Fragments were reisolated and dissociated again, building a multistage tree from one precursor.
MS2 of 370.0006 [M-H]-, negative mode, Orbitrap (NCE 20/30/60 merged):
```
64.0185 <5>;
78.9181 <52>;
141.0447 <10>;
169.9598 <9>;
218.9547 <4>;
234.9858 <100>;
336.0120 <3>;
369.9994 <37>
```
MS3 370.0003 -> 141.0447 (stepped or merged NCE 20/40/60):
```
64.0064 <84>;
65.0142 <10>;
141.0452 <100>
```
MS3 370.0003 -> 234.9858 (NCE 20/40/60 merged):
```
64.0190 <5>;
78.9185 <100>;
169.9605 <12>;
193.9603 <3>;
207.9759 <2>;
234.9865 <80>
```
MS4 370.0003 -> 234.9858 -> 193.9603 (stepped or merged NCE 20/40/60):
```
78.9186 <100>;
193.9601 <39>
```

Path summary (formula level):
C17H13BrN3S- -(C7H5NS)-> C10H8BrN2- -(C2H3N)-> C8H5BrN-
FORMULA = C17H14BrN3S
SMILES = c1nn(-c2ccc(Br)cc2)c(C)c1C(=S)Nc1ccccc1
